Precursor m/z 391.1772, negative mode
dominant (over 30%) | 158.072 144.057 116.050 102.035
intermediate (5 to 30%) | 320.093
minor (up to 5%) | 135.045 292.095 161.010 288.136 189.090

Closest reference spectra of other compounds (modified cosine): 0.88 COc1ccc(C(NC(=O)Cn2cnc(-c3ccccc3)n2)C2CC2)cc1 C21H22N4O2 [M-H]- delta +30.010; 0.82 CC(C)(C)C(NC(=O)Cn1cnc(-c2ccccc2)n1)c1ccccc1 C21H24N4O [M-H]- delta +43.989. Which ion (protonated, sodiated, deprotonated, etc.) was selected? [M-H]-. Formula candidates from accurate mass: C22H24N4O3 (-0.9 ppm), C22H27ClF2N2 (+3.6 ppm), C18H30ClFN2O4 (-8.5 ppm), C10H30FN8O3PS (-9.8 ppm); 94 CHNOPSFCl formulas within 10 ppm. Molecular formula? C22H24N4O3. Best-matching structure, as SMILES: CC(C)C(NC(=O)Cn1cnc(-c2ccccc2)n1)c1ccc2c(c1)OCCO2. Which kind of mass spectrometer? Bruker timsTOF Pro 2. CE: 40 eV. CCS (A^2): 208.4.
